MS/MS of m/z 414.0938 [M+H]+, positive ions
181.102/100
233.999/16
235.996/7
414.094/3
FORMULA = C22H20ClNO3S
FRAGMENTS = 233.999 C8H9ClNO3S+, 181.102 C14H13+
NAME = 2-chloro-N-(1,2-diphenylethyl)-5-methanesulfonylbenzamide
SMILES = CS(=O)(=O)c1ccc(Cl)c(C(=O)NC(Cc2ccccc2)c2ccccc2)c1
INSTRUMENT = Bruker timsTOF Pro 2
COLLISION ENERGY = 20 eV
CCS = 195.8
